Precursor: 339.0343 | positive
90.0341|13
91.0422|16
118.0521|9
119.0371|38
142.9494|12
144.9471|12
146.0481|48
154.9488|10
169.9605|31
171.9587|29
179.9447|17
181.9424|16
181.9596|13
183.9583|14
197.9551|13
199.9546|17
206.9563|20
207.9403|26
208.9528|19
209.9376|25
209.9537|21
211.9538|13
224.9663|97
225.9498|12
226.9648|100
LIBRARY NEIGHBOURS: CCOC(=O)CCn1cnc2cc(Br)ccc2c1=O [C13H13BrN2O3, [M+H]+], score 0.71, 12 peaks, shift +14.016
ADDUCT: [M+H]+
NEUTRAL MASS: 338.0266
FORMULA: C14H15BrN2O3
PRECURSOR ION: C14H16BrN2O3+
FRAGMENTS: 224.9663 C8H6BrN2O+; 207.9403 C8H3BrNO+; 206.9563 C8H4BrN2+; 146.0481 C8H6N2O+
SMILES: CC(C)(C)OC(=O)Cn1cnc2ccc(Br)cc2c1=O
NAME: tert-butyl 2-(6-bromo-4-oxo-3,4-dihydroquinazolin-3-yl)acetate
INSTRUMENT: Bruker timsTOF Pro 2
COLLISION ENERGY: 60 eV
CCS: 174.5
